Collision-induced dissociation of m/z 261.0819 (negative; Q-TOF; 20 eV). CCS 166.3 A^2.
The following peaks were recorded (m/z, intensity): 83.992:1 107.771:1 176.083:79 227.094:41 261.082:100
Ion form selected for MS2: [M-H]-
Candidate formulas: C12H20ClO2P (+0.9 ppm), C12H14N4OS (+1.3 ppm), C9H12F6N2 (-4.9 ppm), C12H11FN4O2 (+9.8 ppm); 24 CHNOPSFCl formulas within 10 ppm
Write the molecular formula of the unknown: C12H14N4OS
Deduced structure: O=C(Nc1cc(C2CCCC2)[nH]n1)c1cscn1
